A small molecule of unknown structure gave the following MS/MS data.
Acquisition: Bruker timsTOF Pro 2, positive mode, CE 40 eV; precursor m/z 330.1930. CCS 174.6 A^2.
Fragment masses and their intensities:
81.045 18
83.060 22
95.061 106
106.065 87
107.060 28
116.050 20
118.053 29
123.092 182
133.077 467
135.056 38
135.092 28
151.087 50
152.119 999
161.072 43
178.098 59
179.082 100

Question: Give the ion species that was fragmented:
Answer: [M+H]+
Question: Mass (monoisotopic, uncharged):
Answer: 329.1852
Question: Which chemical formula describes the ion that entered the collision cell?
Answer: C17H24N5O2+
Question: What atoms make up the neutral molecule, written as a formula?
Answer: C17H23N5O2
Question: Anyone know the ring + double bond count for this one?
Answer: 9
Question: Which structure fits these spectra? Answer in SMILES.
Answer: O=C(c1c[nH]nc1C1CCOCC1)N1CCCC(c2ncc[nH]2)C1
Question: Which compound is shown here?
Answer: 3-(1H-imidazol-2-yl)-1-[3-(oxan-4-yl)-1H-pyrazole-4-carbonyl]piperidine
